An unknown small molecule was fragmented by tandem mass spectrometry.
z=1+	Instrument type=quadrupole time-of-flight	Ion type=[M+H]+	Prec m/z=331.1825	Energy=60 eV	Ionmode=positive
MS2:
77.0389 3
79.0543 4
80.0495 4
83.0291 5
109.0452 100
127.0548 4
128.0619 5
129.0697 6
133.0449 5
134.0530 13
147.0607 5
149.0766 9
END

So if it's [M+H]+, the molecule itself is 331.1825 - 1.0073 = 330.1752 Da.
The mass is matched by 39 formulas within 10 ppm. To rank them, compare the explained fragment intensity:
C19H23FN2O2 +2.6 ppm, 100%
C14H21F3N6 -8.3 ppm, 98%
C24H23F -9.6 ppm, 98%
Peak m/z 80.0495 is consistent with C5H6N+, a subformula of C19H23FN2O2 but not of C24H23F.
C19H23FN2O2 accounts for the largest share of fragment intensity and is selected (+2.6 ppm, RDBE 9).
MS2 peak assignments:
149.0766 C10H10F+, loss of C9H14N2O2
147.0607 C10H8F+, loss of C9H16N2O2
134.0530 C9H7F+, loss of C10H17N2O2
133.0449 C9H6F+, loss of C10H18N2O2
129.0697 C10H9+, loss of C9H15FN2O2
128.0619 C10H8+, loss of C9H16FN2O2
109.0452 C7H6F+, loss of C12H18N2O2; fluorobenzyl
80.0495 C5H6N+, loss of C14H18FNO2
79.0543 C6H7+, loss of C13H17FN2O2
Proposed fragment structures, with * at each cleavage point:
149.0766 *C(c1ccc(F)cc1)C1CC1
147.0607 *C(c1ccc(F)cc1)C1CC1
129.0697 *c1ccc(C(*)C2CC2)cc1
128.0619 *c1ccc(C(*)C2CC2)cc1
Verdict: N-[cyclopropyl(4-fluorophenyl)methyl]-10-oxa-4-azatricyclo[5.2.1.0,2,6]decane-4-carboxamide, formula C19H23FN2O2, SMILES O=C(NC(c1ccc(F)cc1)C1CC1)N1CC2C3CCC(O3)C2C1.
